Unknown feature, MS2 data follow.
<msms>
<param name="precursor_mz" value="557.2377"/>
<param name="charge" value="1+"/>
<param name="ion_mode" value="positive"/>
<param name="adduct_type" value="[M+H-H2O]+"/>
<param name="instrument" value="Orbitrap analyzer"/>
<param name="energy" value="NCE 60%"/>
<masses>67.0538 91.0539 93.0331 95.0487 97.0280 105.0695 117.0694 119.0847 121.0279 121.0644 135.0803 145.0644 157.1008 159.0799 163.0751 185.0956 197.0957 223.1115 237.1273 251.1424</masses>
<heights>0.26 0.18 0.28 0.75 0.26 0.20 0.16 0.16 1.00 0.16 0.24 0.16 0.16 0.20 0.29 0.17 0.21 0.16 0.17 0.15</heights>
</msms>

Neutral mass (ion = [M+H-H2O]+): 557.2377 + 17.0033 = 574.2410 Da.
There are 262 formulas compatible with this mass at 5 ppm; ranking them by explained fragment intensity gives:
C22H33F3N10O3S 0.0 ppm, 100%
C28H40F2O8S -0.4 ppm, 100%
C24H31FN10O6 -0.4 ppm, 100%
C30H38O11 -0.7 ppm, 100%
Tie-break: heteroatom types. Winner C30H38O11 (-0.7 ppm, RDBE 12); runner-up C28H40F2O8S needs more element kinds.
Annotated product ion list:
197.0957 C14H13O+, loss of C16H24O9
163.0751 C10H11O2+, loss of C20H26O8
159.0799 C11H11O+, loss of C19H26O9
135.0803 C9H11O+, loss of C21H26O9
121.0279 C7H5O2+, loss of C23H32O8
97.0280 C5H5O2+, loss of C25H32O8
95.0487 C6H7O+, loss of C24H30O9
93.0331 C6H5O+, loss of C24H32O9
67.0538 C5H7+, loss of C25H30O10
Fragment-to-structure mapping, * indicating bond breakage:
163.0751 *C1C(=O)CC(c2ccoc2)C1(*)C
121.0279 *C(=O)CC(*)c1ccoc1
95.0487 *CC(*)c1ccoc1
93.0331 *CC(*)c1ccoc1
The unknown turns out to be Isochuanliansu; its formula is C30H38O11 and its SMILES is CC(=O)OC1CC(O)C23COC(O)C1(C)C2CC(O)C1(C)C2C(=O)CC(c4ccoc4)C2(C)C(OC(C)=O)C(=O)C13.
Biosynthetic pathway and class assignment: Terpenoids; Triterpenoids; Limonoids
